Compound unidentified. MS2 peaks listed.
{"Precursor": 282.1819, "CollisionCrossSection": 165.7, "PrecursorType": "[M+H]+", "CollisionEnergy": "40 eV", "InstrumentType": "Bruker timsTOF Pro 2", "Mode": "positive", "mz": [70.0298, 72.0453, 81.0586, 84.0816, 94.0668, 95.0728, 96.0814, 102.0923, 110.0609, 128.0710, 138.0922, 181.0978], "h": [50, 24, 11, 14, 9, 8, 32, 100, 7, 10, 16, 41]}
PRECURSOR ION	C14H24N3O3+
FORMULA	C14H23N3O3
GROUPS	urea, morpholine
SMILES	Cc1noc(C)c1C(C)CNC(=O)N1CCOCC1C
NAME	N-[2-(3,5-dimethyl-1,2-oxazol-4-yl)propyl]-3-methylmorpholine-4-carboxamide
